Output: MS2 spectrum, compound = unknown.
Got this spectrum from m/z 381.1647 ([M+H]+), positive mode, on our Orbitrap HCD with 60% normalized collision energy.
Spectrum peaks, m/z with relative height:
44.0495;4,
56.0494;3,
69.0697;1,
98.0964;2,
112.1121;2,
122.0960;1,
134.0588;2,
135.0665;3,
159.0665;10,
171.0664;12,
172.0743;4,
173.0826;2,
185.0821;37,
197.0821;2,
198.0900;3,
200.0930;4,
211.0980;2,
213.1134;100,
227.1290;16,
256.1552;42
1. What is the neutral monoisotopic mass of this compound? 380.1572
2. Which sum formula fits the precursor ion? C17H20F3N6O+
3. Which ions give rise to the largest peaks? 256.1552 C14H18N5+, 227.1290 C13H15N4+, 213.1134 C12H13N4+, 185.0821 C10H9N4+, 171.0664 C9H7N4+
4. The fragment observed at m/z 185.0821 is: C10H9N4+
5. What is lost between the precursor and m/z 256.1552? C3H2F3NO
6. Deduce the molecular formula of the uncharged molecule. C17H19F3N6O
7. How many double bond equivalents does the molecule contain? 10
8. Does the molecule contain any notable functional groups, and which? urea; pyrrolidine; imidazole; trifluoromethyl
9. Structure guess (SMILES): CCC1CN(C(=O)NCC(F)(F)F)CC1c1cnc2cnc3[nH]ccc3n12
10. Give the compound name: Upadacitinib
